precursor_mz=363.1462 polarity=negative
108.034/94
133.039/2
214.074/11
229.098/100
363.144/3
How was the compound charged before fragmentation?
[M-H]-
Anyone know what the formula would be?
C20H20N4O3
Compound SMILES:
COc1cc(C)ccc1Oc1ccc(NC(=O)NCc2cccnc2)cn1
Name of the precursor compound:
3-[6-(2-methoxy-4-methylphenoxy)pyridin-3-yl]-1-[(pyridin-3-yl)methyl]urea
Which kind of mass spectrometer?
Bruker timsTOF Pro 2
CE:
stepped 20/40/60 eV
CCS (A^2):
200.7
